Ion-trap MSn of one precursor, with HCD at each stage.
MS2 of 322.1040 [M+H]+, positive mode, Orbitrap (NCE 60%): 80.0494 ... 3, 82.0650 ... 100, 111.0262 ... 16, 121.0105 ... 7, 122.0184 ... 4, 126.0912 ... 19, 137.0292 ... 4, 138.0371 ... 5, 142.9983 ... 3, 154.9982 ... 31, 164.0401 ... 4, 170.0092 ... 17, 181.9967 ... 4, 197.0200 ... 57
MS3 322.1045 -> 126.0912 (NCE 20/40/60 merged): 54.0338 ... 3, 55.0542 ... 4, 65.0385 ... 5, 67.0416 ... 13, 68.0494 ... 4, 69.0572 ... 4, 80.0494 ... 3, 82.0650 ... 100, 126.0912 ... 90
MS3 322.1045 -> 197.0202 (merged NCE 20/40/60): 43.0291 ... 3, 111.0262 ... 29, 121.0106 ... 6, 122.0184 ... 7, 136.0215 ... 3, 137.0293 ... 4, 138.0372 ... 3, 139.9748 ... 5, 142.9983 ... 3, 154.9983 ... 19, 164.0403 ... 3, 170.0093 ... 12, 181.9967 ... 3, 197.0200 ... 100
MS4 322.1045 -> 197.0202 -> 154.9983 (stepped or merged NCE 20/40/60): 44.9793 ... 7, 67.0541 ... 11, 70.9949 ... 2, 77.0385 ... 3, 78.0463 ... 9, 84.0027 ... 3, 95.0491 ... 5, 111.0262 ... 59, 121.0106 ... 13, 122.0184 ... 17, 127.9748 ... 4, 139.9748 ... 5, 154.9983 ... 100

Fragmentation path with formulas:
C15H20N3OS2+ -(C8H8N2S2)-> C7H12NO+
C15H20N3OS2+ -(C7H11NO)-> C8H9N2S2+ -(CH2N2)-> C7H7S2+
{"formula": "C15H19N3OS2", "smiles": "Cc1ccc(-c2csc(NC(=O)CCC3CCNC3)n2)s1"}
